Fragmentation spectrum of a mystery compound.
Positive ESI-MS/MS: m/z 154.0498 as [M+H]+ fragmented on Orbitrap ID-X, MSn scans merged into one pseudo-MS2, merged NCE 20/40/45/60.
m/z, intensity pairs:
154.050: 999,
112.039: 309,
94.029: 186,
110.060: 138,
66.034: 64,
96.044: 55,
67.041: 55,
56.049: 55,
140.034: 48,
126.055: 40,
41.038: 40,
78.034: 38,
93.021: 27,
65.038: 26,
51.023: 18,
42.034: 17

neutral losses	CO (carbon monoxide) to 126.055; CO2 (carbon dioxide) to 110.060
formula	C7H7NO3
smiles	Cn1c(C(=O)O)cccc1=O
